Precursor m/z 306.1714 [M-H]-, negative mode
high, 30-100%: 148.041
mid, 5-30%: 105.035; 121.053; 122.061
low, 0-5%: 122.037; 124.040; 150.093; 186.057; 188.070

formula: C17H25NO4
precursor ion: C17H24NO4-
fragments: 148.041 C8H6NO2-, 122.061 C7H8NO-, 121.053 C7H7NO-, 105.035 C7H5O-
smiles: CCOc1cc(NC(=O)CC(CC)(CC)C(=O)O)ccc1C
instrument: Bruker timsTOF Pro 2
collision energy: 60 eV
ccs: 181.2
